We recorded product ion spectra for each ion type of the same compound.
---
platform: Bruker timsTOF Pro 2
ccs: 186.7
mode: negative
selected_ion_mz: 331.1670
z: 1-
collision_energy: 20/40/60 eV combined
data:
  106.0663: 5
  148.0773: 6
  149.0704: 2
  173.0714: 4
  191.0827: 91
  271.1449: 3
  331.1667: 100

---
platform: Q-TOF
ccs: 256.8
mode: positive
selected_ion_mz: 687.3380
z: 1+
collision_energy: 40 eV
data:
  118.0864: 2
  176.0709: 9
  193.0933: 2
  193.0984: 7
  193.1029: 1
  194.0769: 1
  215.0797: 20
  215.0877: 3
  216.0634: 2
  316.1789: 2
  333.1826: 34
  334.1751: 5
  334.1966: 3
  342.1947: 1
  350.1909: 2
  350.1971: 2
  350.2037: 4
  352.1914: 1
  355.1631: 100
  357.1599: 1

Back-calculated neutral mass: 332.1743 from 331.1670 as [M-H]-, 332.1744 from 687.3380 as [2M+Na]+.
1. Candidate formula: C18H24N2O4
2. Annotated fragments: from the [M-H]- precursor, 191.0827 C10H11N2O2-; 173.0714 C10H9N2O-; 148.0773 C9H10NO-; 106.0663 C7H8N-
3. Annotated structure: c1(C(=O)NC2(CC(=O)O)CCCCC2)cccc(NC(C)=O)c1C
